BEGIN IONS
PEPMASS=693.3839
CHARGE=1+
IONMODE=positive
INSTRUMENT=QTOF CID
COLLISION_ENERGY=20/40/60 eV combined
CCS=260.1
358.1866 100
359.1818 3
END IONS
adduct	[2M+Na]+
formula	C16H25N5O3
